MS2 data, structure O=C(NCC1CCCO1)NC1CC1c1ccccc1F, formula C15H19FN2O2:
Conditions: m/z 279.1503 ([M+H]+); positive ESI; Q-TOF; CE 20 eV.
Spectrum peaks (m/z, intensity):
85.0653 19
102.0922 100
109.0457 4
135.0618 6
152.0880 80
279.1507 14
CCS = 161.6
